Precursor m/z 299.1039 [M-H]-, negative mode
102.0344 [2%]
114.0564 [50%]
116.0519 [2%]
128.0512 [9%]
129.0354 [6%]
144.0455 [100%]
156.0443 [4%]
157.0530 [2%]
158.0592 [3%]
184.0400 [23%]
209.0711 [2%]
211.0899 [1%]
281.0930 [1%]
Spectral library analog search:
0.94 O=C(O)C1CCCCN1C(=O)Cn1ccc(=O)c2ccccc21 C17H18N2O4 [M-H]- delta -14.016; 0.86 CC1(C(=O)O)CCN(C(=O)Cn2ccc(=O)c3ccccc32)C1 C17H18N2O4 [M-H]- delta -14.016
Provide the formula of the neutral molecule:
C16H16N2O4
Which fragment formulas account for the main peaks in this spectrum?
184.0400 C11H6NO2-; 144.0455 C9H6NO-; 114.0564 C5H8NO2-
Tentative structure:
O=C(O)C1CCCN1C(=O)Cn1ccc(=O)c2ccccc21
MS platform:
Bruker timsTOF Pro 2
Which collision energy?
60 eV
Collision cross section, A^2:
171.2
